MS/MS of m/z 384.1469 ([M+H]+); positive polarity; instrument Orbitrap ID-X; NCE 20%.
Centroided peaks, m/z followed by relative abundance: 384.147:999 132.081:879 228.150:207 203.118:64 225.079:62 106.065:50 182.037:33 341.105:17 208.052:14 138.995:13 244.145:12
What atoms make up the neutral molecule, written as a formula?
C21H22ClN3O2
Annotated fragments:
228.150 C14H18N3+, 225.079 C11H14ClN2O+, 203.118 C12H15N2O+, 182.037 C9H9ClNO+, 132.081 C9H10N+, 106.065 C7H8N+
2D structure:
O=C1Nc2ccccc2CCC1N1CCN(C(=O)c2cccc(Cl)c2)CC1
